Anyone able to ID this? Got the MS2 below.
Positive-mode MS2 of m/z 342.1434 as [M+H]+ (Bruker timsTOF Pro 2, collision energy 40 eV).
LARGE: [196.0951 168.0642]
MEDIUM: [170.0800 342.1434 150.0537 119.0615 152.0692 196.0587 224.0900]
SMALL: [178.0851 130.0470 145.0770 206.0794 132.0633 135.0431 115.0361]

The [M+H]+ assignment implies a neutral mass of 342.1434 - 1.0073 = 341.1361 Da.
Formula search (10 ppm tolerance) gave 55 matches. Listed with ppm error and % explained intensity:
C11H16FN9O3 +0.3 ppm, 100%
C12H20N7O3P -1.2 ppm, 100%
C13H20ClN7O2 -1.7 ppm, 100%
C16H18F3N3O2 +3.0 ppm, 100%
C14H15N9O2 +3.7 ppm, 100%
Fragment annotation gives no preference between C16H18F3N3O2 and C14H15N9O2; C16H18F3N3O2 is the formula (+3.0 ppm, RDBE 8).
Identify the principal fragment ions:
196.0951 C8H13F3NO+, loss of C8H6N2O
170.0800 C6H11F3NO+, loss of C10H8N2O
168.0642 C6H9F3NO+, loss of C10H10N2O
152.0692 C6H9F3N+, loss of C10H10N2O2
150.0537 C6H7F3N+, loss of C10H12N2O2
Substructures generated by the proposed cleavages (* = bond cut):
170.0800 *N1CCCC(O)(C(F)(F)F)C1
168.0642 *N1CCCC(O)(C(F)(F)F)C1
152.0692 *N1CCCC(*)(C(F)(F)F)C1
150.0537 *N1CCCC(*)(C(F)(F)F)C1
Confirmed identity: 2-(1H-1,3-benzodiazol-1-yl)-1-[3-hydroxy-3-(trifluoromethyl)piperidin-1-yl]propan-1-one, C16H18F3N3O2, CC(C(=O)N1CCCC(O)(C(F)(F)F)C1)n1cnc2ccccc21
